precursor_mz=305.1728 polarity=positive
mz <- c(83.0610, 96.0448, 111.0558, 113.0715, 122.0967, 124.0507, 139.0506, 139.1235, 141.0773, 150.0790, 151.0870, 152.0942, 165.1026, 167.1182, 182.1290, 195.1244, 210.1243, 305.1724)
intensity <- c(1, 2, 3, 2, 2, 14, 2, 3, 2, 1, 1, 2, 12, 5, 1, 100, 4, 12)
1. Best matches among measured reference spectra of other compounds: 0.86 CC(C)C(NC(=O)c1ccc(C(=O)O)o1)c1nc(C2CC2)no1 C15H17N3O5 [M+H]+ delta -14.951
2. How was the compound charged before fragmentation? [M+H]+
3. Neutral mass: 304.1648
4. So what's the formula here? C14H20N6O2
5. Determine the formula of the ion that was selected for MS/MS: C14H21N6O2+
6. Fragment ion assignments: 210.1243 C10H16N3O2+; 195.1244 C9H15N4O+; 167.1182 C9H15N2O+; 165.1026 C9H13N2O+; 124.0507 C5H6N3O+
7. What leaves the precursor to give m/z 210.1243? C4H5N3
8. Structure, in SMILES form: Cc1c(C(=O)NC(c2nc(C3CC3)no2)C(C)C)nnn1C
9. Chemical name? N-[1-(3-cyclopropyl-1,2,4-oxadiazol-5-yl)-2-methylpropyl]-1,5-dimethyl-1H-1,2,3-triazole-4-carboxamide
10. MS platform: Bruker timsTOF Pro 2
11. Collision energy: 20 eV
12. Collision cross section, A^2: 173.4
